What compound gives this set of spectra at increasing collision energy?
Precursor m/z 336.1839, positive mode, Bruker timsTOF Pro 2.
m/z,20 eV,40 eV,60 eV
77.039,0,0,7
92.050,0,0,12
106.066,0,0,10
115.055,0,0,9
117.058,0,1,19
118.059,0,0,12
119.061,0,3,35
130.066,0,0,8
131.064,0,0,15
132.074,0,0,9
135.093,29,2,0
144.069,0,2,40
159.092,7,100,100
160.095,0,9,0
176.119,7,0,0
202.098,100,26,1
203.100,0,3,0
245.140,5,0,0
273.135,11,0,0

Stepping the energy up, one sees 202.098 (C11H12N3O+) lose its lead to 159.092 (C10H11N2+).
adduct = [M+H]+
formula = C16H22FN5O2
smiles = CC(NC(=O)NCCc1nn(C)c2ccccc12)C(=O)NCCF
